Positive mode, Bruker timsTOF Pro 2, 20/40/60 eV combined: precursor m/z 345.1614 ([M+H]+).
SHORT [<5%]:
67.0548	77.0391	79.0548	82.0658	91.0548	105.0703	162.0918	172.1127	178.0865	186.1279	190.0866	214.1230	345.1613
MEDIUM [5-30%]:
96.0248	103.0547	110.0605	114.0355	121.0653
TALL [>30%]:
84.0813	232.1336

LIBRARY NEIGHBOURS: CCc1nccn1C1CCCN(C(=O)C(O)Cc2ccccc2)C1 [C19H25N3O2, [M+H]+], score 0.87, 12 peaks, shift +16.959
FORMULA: C19H21FN2O3
FRAGMENTS: 232.1336 C14H18NO2+, 114.0355 C5H5FNO+, 84.0813 C5H10N+
SMILES: O=C(C(O)Cc1ccccc1)N1CCC(Oc2ncccc2F)CC1
